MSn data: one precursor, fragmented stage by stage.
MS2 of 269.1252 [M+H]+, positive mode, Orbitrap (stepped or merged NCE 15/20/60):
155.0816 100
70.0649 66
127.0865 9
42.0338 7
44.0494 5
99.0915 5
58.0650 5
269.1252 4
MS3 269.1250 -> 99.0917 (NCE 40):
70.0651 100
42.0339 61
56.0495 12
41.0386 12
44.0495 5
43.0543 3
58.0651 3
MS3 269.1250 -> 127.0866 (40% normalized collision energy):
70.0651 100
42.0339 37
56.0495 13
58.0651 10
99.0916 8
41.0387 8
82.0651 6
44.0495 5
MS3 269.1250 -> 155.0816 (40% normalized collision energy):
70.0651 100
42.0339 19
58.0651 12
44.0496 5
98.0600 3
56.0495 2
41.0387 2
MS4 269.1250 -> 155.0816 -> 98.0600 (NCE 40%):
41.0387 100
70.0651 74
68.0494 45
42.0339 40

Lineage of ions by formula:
C11H17N4O4+ -(C6H6N2O4)-> C5H11N2+
C11H17N4O4+ -(C5H6N2O3)-> C6H11N2O+
C11H17N4O4+ -(C4H6N2O2)-> C7H11N2O2+ -(C2H3NO)-> C5H8NO+
formula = C11H16N4O4
class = Organic acids and derivatives > Carboxylic acids and derivatives > Amino acids, peptides, and analogues
smiles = CC(CN1CC(=O)NC(=O)C1)N1CC(=O)NC(=O)C1
name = Dexrazoxane
